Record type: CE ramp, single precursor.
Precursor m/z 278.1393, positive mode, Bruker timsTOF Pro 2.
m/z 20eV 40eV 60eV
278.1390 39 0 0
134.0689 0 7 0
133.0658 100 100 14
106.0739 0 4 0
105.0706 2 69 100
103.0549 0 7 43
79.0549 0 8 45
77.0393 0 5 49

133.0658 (C9H9O+) dominates at low energy and 105.0706 (C8H9+) at high energy.
Q: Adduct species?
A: [M+H]+
Q: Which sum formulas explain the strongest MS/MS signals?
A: 133.0658 C9H9O+; 105.0706 C8H9+; 103.0549 C8H7+; 79.0549 C6H7+; 77.0393 C6H5+
Q: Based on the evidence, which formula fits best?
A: C15H19NO4
Q: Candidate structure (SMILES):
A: Cc1ccc(C(=O)N2CCC(O)(C(=O)O)CC2)c(C)c1
